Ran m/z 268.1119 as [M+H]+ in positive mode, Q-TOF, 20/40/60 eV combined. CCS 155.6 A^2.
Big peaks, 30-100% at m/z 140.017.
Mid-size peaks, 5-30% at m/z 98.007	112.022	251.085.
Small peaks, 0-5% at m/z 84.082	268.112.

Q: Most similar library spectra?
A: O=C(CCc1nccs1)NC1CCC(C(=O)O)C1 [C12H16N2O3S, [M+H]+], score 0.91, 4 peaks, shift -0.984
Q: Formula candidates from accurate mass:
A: C12H14F5N (-0.1 ppm), C12H17N3O2S (+1.8 ppm), C11H19ClFNO3 (+3.3 ppm), C7H12F3N7O (-3.4 ppm), C10H19FNO4P (+3.9 ppm); 19 CHNOPSFCl formulas within 10 ppm
Q: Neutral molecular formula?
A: C12H17N3O2S
Q: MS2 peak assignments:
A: 251.085 C12H15N2O2S+; 140.017 C6H6NOS+; 112.022 C5H6NS+; 98.007 C4H4NS+
Q: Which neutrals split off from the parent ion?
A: H3N (ammonia) to 251.085
Q: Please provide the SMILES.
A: NC(=O)C1CCCCN1C(=O)CCc1nccs1
